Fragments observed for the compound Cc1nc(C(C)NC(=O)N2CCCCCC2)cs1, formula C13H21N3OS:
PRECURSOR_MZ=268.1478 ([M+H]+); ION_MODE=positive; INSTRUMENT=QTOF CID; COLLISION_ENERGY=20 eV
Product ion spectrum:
m (5-30%): m/z 100.1124, 126.0920, 143.1185, 268.1490
s (above 30% of base peak): m/z 126.0374, 169.0436
